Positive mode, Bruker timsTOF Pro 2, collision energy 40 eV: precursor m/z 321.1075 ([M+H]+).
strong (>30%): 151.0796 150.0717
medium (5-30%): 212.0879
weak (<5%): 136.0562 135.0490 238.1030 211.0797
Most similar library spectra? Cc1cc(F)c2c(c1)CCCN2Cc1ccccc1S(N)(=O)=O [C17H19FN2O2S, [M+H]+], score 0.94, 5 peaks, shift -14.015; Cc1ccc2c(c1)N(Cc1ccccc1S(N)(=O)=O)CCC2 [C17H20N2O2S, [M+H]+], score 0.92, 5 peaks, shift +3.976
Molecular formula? C16H17FN2O2S
Major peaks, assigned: 212.0879 C14H11FN+, 150.0717 C9H9FN+, 136.0562 C8H7FN+
Rings/DBs: 9
Proposed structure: S(N)(=O)(=O)c1ccccc1CN1CCCc2cc(F)ccc21
